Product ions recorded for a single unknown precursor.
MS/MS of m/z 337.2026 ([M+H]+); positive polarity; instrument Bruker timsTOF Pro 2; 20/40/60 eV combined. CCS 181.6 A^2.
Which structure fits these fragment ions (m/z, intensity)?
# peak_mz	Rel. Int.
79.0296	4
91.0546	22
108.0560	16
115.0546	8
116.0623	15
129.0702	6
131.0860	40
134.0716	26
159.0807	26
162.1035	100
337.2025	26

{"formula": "C20H24N4O", "groups": "amide, aniline nitrogen, benzene ring, piperidine, pyrimidine", "name": "2-cyclopropyl-5-methyl-N-[1-(pyrimidin-2-yl)piperidin-3-yl]benzamide", "smiles": "Cc1ccc(C2CC2)c(C(=O)NC2CCCN(c3ncccn3)C2)c1"}
